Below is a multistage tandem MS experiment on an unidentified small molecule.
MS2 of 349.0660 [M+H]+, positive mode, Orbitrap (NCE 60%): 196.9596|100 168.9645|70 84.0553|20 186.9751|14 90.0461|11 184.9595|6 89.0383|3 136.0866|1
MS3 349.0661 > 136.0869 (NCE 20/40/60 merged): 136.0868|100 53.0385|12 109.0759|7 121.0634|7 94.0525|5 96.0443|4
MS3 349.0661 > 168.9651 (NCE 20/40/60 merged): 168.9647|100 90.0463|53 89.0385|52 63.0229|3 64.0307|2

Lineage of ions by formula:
C15H18BrN4O+ -(C8H8BrNO)-> C7H10N3+
C15H18BrN4O+ -(C8H12N4O)-> C7H6Br+
Question: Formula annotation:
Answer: C15H17BrN4O
Question: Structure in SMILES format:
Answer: Cc1ccc(Br)cc1C(=O)N1CCCC1c1nncn1C
